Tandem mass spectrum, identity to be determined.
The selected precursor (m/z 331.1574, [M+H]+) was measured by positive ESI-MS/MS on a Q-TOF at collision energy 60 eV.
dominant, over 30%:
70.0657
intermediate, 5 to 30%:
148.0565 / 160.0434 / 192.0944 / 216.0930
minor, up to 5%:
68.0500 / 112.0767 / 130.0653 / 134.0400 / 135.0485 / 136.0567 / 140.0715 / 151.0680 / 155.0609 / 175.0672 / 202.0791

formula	C17H19FN4O2
groups	amide; benzene ring; pyrrolidine; pyrazole; aryl fluoride
smiles	CC(=O)N1CCCC1C(=O)Nc1cc(C)n(-c2cccc(F)c2)n1
